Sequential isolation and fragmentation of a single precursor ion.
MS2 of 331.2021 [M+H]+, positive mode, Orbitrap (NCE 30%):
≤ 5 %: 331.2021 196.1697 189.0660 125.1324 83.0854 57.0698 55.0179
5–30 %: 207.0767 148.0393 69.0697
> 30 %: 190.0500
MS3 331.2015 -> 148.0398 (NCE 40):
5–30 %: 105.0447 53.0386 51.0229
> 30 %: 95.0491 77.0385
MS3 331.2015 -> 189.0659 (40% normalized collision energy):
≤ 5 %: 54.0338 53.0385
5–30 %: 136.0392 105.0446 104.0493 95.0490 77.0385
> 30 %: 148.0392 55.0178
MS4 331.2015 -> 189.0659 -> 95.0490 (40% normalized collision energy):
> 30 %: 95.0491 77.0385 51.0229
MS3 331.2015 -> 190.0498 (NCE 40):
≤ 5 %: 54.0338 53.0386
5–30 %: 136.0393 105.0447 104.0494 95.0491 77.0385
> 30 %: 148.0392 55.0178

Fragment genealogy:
C19H27N2O3+ -(C11H21NO)-> C8H6NO2+
C19H27N2O3+ -(C9H18O)-> C10H9N2O2+ -(C4H2N2O)-> C6H7O+
C19H27N2O3+ -(C9H19N)-> C10H8NO3+
1. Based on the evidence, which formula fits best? C19H26N2O3
2. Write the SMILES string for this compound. CC1CC(NC(=O)CCn2c(=O)oc3ccccc32)CC(C)(C)C1
